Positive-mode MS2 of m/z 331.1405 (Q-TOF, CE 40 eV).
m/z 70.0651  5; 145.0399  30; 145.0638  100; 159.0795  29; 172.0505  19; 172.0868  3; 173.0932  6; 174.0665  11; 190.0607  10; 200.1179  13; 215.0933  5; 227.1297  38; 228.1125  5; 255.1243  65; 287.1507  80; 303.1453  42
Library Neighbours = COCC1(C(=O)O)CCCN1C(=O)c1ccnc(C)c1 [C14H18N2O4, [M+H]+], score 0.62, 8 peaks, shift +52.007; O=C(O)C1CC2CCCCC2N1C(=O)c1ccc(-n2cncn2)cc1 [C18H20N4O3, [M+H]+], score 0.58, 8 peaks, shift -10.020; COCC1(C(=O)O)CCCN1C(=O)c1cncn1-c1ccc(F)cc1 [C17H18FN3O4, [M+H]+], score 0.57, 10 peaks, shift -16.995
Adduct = [M+H]+
Formula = C16H18N4O4
Precursor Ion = C16H19N4O4+
Fragments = 303.1453 C15H19N4O3+; 287.1507 C15H19N4O2+; 255.1243 C14H15N4O+; 227.1297 C13H15N4+; 215.0933 C11H11N4O+; 174.0665 C9H8N3O+; 172.0505 C9H6N3O+; 145.0638 C10H9O+
Diagnostic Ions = 70.0651 = pyrrolinium (proline/pyrrolidine immonium)
Smiles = COCC1(C(=O)O)CCCN1C(=O)c1ccc(-n2cnnc2)cc1
Name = 2-(methoxymethyl)-1-[4-(4H-1,2,4-triazol-4-yl)benzoyl]pyrrolidine-2-carboxylic acid
